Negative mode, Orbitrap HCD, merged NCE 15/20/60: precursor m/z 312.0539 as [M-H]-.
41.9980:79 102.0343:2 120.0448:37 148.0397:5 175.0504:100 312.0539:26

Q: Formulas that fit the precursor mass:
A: C16H12ClN3O2 (-2.0 ppm), C11H12ClF4N3O (+2.2 ppm), C7H14F3NO9 (-2.8 ppm), C8H14Cl2FN7O (-2.9 ppm), C17H7N5O2 (+3.8 ppm); 30 CHNOPSFCl formulas within 5 ppm
Q: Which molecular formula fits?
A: C16H12ClN3O2
Q: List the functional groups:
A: amide, benzene ring, aryl chloride
Q: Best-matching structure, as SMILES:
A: O=C(NCc1nc(-c2ccc(Cl)cc2)no1)c1ccccc1
